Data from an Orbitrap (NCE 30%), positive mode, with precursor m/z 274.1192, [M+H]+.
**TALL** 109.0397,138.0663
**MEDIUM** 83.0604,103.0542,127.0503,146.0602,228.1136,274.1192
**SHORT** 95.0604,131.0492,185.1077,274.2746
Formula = C14H15N3O3
Smiles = Cn1nccc1C(=O)NCC(C(=O)O)c1ccccc1
Name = 3-[(1-methyl-1H-pyrazol-5-yl)formamido]-2-phenylpropanoic acid
